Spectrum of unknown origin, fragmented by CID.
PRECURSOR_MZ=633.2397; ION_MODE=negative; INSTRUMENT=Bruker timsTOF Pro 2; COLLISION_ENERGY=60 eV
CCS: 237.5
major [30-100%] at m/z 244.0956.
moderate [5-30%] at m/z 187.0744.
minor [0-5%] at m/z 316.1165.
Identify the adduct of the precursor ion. [2M-H]-
Formula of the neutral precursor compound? C15H18F3NO3
Compound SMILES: CN(CCC(=O)O)C(=O)c1ccc(C(C)(C)C(F)(F)F)cc1
